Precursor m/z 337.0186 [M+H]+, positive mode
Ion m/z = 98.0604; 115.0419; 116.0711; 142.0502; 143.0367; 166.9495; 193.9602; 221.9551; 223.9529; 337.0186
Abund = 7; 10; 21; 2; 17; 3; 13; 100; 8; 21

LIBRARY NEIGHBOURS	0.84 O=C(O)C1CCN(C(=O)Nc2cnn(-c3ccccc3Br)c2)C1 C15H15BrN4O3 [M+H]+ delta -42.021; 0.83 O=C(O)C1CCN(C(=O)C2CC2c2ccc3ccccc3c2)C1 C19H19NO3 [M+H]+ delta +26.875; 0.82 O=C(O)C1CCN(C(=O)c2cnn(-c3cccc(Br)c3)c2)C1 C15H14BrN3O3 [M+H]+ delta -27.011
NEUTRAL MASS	336.0110
FORMULA	C14H13BrN2O3
FRAGMENTS	221.9551 C9H5BrNO+, 143.0367 C9H5NO+, 116.0711 C5H10NO2+
GROUPS	carboxylic acid; amide; benzene ring; indole; pyrrolidine; aryl bromide
SMILES	O=C(O)C1CCN(C(=O)c2c[nH]c3ccc(Br)cc23)C1
INSTRUMENT	Bruker timsTOF Pro 2
COLLISION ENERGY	stepped 20/40/60 eV
CCS	169.7
